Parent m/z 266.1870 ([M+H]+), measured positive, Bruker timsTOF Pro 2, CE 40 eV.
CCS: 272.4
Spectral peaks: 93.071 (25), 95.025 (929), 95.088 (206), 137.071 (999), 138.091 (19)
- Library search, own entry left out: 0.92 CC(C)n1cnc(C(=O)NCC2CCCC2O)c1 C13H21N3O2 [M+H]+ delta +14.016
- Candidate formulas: C11H24FN3O3 (-1.7 ppm), C14H23N3O2 (+2.6 ppm), C12H28NO3P (-3.6 ppm), C9H24ClN7 (+5.9 ppm); 7 CHNOPSFCl formulas within 10 ppm
- Which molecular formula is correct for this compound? C14H23N3O2
- Any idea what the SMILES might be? CC(C)n1ccc(C(=O)NCC2(O)CCCC2C)n1
